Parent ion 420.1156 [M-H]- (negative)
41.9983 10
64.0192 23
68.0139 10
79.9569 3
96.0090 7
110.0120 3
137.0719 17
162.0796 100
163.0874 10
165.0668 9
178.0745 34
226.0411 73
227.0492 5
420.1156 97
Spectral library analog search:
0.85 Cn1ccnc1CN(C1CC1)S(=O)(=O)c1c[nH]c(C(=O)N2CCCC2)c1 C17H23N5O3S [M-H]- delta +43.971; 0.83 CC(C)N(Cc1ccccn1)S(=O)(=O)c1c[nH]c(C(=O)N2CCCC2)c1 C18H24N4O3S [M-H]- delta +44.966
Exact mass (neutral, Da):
421.1227
Possible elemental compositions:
C20H24ClN3O3S (+0.4 ppm), C12H20ClN9O6 (+0.9 ppm), C20H22Cl2FN5 (-1.8 ppm), C16H28ClF3NO2PS (+2.3 ppm), C12H22F3N5O6S (-3.4 ppm); 97 CHNOPSFCl formulas within 5 ppm
MolecularFormula:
C20H24ClN3O3S
Annotated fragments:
163.0874 C9H11N2O-, 137.0719 C7H9N2O-, 68.0139 C3H2NO-, 64.0192 C4H2N-, 41.9983 CNO-
Which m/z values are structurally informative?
41.9983 = cyanate
Any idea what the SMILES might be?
O=C(c1cc(S(=O)(=O)N2CCCC2Cc2ccccc2Cl)c[nH]1)N1CCCC1
MS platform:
Orbitrap ID-X
Energy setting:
stepped or merged NCE 20/45/60
